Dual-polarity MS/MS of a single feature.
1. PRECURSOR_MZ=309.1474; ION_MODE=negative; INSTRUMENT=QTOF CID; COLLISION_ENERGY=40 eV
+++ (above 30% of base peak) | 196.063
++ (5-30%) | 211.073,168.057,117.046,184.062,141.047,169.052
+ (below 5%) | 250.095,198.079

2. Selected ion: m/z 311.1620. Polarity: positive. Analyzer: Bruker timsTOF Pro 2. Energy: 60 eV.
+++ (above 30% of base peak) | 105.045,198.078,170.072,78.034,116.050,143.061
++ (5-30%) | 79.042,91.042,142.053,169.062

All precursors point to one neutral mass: 310.1547 from 309.1474 as [M-H]-, 310.1547 from 311.1620 as [M+H]+.
1. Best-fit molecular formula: C16H18N6O
2. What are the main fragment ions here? from the [M+H]+ precursor, 198.078 C10H8N5+; 79.042 C5H5N+; 78.034 C5H4N+
3. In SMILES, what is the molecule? CC1COC(CNc2ccc3nnc(-c4cccnc4)n3n2)C1
